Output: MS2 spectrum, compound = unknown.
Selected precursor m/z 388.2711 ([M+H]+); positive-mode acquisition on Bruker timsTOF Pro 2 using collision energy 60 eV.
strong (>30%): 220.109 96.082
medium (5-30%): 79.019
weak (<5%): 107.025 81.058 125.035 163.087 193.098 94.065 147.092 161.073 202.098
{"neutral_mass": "387.2634", "precursor_ion": "C21H34N5O2+", "fragments": "220.109 C11H14N3O2+, 96.082 C6H10N+, 79.019 C5H3O+", "formula": "C21H33N5O2", "rdbe": "8", "smiles": "O=C(c1cc2n(n1)CC1(CCNCC1)OC2)N1CCC(C2CCCNC2)CC1", "name": "2'-{[3,4'-bipiperidine]-1'-carbonyl}-4',7'-dihydrospiro[piperidine-4,6'-pyrazolo[3,2-c][1,4]oxazine]"}
